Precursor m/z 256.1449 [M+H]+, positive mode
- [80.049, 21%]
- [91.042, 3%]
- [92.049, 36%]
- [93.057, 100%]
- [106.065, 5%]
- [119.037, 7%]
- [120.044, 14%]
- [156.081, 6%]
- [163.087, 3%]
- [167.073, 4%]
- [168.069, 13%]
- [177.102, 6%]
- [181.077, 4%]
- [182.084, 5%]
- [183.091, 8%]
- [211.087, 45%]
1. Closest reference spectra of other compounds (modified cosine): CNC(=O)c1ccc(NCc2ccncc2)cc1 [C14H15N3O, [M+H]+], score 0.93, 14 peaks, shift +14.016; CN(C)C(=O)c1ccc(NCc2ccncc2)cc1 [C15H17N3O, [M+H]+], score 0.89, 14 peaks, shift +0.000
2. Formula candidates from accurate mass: C7H19ClFN7 (+0.7 ppm), C15H17N3O (+1.8 ppm), C14H22ClNO (-5.4 ppm), C10H23FNO3P (-9.2 ppm); 11 CHNOPSFCl formulas within 10 ppm
3. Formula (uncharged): C15H17N3O
4. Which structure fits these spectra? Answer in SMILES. CCNC(=O)c1ccc(NCc2ccncc2)cc1
5. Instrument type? Bruker timsTOF Pro 2
6. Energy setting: 40 eV
7. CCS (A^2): 172.1
